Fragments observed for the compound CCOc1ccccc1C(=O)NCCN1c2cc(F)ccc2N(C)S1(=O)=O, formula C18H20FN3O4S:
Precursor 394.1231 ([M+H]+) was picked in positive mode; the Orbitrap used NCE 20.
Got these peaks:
121.0647 (73) = C8H9O+
149.0596 (1000) = C9H9O2+
165.0822 (99) = C9H10FN2+
394.1230 (78) = C18H21FN3O4S+
